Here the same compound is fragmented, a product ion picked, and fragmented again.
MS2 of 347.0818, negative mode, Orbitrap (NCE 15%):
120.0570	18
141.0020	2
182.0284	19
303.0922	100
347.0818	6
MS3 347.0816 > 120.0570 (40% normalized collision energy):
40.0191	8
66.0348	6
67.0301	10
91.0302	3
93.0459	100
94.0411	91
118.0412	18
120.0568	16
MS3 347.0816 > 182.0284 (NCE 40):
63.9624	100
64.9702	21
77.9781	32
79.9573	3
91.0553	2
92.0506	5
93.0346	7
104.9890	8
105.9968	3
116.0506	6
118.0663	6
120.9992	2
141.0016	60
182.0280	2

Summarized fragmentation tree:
C15H15N4O4S- -(C9H9NO4S)-> C6H6N3-
C15H15N4O4S- -(C7H7N3O2)-> C8H8NO2S-
Question: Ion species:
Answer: [M-H]-
Question: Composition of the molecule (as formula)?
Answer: C15H16N4O4S
Question: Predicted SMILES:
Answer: O=C(O)c1ccccc1S(=O)(=O)N1CCN(c2cnccn2)CC1
